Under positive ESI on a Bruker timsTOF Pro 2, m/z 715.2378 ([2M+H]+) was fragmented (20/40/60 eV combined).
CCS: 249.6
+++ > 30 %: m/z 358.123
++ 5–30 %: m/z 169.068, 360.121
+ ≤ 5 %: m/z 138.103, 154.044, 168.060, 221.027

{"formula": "C18H19N3O3S", "groups": "phenol; thioether; benzene ring", "smiles": "CCn1c(SCc2cc(=O)oc3c(C)c(O)ccc23)nnc1C1CC1", "name": "4-{[(5-cyclopropyl-4-ethyl-4H-1,2,4-triazol-3-yl)sulfanyl]methyl}-7-hydroxy-8-methyl-2H-chromen-2-one"}
